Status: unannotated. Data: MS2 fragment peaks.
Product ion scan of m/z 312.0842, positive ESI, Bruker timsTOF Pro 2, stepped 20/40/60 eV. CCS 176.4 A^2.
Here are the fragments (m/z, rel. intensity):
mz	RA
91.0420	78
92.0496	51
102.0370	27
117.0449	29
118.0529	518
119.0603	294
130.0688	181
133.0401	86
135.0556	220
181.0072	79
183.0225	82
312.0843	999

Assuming [M+H]+, what neutral mass results? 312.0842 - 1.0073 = 311.0769 Da.
Considering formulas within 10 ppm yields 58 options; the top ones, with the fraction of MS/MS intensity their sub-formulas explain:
C13H9N7O3 +0.8 ppm, 78%
C8H12F3N7OS -2.2 ppm, 89%
C13H17N3O2S2 +2.3 ppm, 98%
C12H13N3O7 +5.1 ppm, 78%
C10H15F2N3O4S +5.8 ppm, 87%
C13H17N3O2S2 was retained as the molecular formula: +2.3 ppm, RDBE 7, best fragment agreement.
Fragment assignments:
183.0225 C7H7N2O2S+, loss of C6H11NS
181.0072 C7H5N2O2S+, loss of C6H13NS
130.0688 C6H12NS+, loss of C7H6N2O2S
119.0603 C7H7N2+, loss of C6H11NO2S2
118.0529 C7H6N2+, loss of C6H12NO2S2
Rough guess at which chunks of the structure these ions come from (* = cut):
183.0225 *S(=O)(=O)c1c[nH]c2ncccc12
181.0072 *S(=O)(=O)c1c[nH]c2ncccc12
130.0688 *N1CCSC(C)(C)C1
119.0603 *c1c[nH]c2ncccc12
Taken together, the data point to CC1(C)CN(S(=O)(=O)c2c[nH]c3ncccc23)CCS1 (C13H17N3O2S2).
